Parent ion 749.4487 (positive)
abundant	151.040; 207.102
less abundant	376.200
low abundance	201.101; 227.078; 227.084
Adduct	[2M+H]+
Formula	C21H30N2O4
Precursor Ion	C42H61N4O8+
Fragments	207.102 C12H15O3+, 151.040 C8H7O3+
Smiles	COc1cc(C(=O)N2CCCN(C(=O)C3CC3)CC2)ccc1OCC(C)C
Name	1-cyclopropanecarbonyl-4-[3-methoxy-4-(2-methylpropoxy)benzoyl]-1,4-diazepane
Instrument	Bruker timsTOF Pro 2
Collision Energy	60 eV
Ccs	274.8
